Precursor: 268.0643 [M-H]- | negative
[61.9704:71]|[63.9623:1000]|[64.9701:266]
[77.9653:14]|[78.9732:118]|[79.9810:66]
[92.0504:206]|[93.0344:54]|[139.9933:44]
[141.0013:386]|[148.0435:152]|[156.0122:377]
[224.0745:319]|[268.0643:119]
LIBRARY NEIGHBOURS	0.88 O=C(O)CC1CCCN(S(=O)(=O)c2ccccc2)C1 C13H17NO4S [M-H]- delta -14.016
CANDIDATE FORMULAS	C10H17F2NOS2 (-1.4 ppm), C9H13F2NO6 (+1.8 ppm), C12H15NO4S (-2.2 ppm); 8 CHNOPSFCl formulas within 5 ppm
FORMULA	C12H15NO4S
FRAGMENTS	156.0122 C6H6NO2S-, 141.0013 C6H5O2S-, 63.9623 O2S-
RDBE	6
NAME	4-(piperidine-1-sulfonyl)benzoic acid
SMILES	C1CCCCN1S(=O)(=O)c1ccc(C(=O)O)cc1
INSTRUMENT	Orbitrap ID-X, MSn scans merged into one pseudo-MS2
COLLISION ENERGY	NCE 20/30/40/60 merged
